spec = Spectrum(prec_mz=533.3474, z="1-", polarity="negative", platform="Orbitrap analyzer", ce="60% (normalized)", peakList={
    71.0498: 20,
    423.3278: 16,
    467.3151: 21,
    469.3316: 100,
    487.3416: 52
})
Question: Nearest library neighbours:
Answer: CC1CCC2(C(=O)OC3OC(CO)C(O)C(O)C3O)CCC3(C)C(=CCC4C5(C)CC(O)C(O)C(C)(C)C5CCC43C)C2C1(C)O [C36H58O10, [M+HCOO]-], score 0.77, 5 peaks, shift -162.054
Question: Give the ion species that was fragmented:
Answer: [M+HCOO]-
Question: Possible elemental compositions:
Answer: C31H49FOS (+0.8 ppm), C30H48O5 (-2.0 ppm), C17H46FN10O3P (+3.3 ppm); 26 CHNOPSFCl formulas within 5 ppm
Question: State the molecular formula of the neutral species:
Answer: C30H48O5
Question: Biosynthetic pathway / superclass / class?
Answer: Terpenoids; Triterpenoids; Ursane and Taraxastane triterpenoids
Question: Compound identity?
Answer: Tormentic acid
Question: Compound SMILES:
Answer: C1CC2(C)C(CC=C3C4C(C(=O)O)(CCC(C)C4(C)O)CCC32C)C2(C)CC(O)C(O)C(C)(C)C12
Question: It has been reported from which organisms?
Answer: Eriobotrya japonica, Musanga cecropioides, Perilla frutescens and 49 more
